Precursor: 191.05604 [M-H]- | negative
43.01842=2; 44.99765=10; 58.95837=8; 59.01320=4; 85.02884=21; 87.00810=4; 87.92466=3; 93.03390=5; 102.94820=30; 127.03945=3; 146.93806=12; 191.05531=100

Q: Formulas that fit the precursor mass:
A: C7H12O6 (-0.4 ppm), C8H16OS2 (-4.9 ppm)
Q: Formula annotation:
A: C7H12O6
Q: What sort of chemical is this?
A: Alcohols and polyols
Q: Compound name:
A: quinic acid
Q: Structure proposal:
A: O=C(O)C1(O)CC(O)C(O)C(O)C1
Q: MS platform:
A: Orbitrap ID-X
Q: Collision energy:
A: stepped or merged NCE 20/45/60
